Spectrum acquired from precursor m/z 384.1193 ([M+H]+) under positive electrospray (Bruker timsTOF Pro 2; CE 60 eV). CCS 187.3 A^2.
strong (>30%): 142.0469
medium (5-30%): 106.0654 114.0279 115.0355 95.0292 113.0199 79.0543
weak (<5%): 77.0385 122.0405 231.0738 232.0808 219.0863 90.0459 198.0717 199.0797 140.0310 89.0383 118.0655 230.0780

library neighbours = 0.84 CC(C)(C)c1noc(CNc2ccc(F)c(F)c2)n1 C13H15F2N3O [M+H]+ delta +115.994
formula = C17H19F2N3O3S
fragments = 142.0469 C7H6F2N+; 115.0355 C6H5F2+; 106.0654 C7H8N+
smiles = Cc1ccc(NC(=O)CNc2cc(F)cc(F)c2)cc1S(=O)(=O)N(C)C
